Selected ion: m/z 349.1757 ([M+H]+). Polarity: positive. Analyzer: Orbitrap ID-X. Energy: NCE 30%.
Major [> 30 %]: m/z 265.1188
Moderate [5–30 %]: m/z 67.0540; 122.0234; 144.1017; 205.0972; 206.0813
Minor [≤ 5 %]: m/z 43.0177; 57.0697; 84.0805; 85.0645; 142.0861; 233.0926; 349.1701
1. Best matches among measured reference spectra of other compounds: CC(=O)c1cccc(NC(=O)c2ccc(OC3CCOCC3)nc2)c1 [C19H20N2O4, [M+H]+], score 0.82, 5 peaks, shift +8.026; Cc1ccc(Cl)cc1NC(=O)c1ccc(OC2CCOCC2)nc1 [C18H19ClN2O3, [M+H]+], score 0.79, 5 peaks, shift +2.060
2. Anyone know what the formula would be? C18H24N2O5
3. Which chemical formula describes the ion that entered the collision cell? C18H25N2O5+
4. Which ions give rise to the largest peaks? 265.1188 C13H17N2O4+, 144.1017 C7H14NO2+, 122.0234 C6H4NO2+
5. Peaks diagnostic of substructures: 84.0805 = tetrahydropyridinium (piperidine type); 57.0697 = butyl cation
6. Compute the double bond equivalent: 8
7. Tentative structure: COC(=O)C1CCCCN1C(=O)c1ccc(OC2CCOCC2)nc1
